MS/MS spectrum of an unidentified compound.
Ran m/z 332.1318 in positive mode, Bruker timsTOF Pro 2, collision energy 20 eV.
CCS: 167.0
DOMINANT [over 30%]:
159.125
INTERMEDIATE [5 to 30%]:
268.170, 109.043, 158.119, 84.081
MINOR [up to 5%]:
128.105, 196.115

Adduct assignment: [M+H]+. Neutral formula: C15H22FNO4S. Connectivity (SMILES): COCC1CN(S(=O)(=O)Cc2ccccc2F)CC(C)(C)O1. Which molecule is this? 4-[(2-fluorophenyl)methanesulfonyl]-6-(methoxymethyl)-2,2-dimethylmorpholine.
